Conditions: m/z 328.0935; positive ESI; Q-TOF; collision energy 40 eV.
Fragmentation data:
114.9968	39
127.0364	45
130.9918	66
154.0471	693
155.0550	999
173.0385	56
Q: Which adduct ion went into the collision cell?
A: [M+H]+
Q: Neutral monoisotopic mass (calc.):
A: 327.0853
Q: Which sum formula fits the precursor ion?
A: C14H16F2N3O2S+
Q: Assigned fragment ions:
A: 154.0471 C8H6F2N+; 130.9918 C3H3N2O2S+; 127.0364 C7H5F2+
Q: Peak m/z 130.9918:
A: C3H3N2O2S+
Q: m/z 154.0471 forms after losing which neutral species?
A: C6H10N2O2S
Q: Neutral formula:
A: C14H15F2N3O2S
Q: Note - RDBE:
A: 8
Q: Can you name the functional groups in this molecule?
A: aniline nitrogen, sulfonamide, benzene ring, imidazole, aryl fluoride
Q: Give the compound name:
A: 4,6-difluoro-1-{[1-(propan-2-yl)-1H-imidazol-4-yl]sulfonyl}-2,3-dihydro-1H-indole
Q: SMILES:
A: CC(C)n1cnc(S(=O)(=O)N2CCc3c(F)cc(F)cc32)c1
